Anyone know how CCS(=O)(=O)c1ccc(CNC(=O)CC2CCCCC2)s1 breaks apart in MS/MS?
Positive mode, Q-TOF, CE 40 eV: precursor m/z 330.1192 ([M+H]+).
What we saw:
77.006 : 8; 85.011 : 6; 97.102 : 20; 113.006 : 100; 125.097 : 3; 189.004 : 8
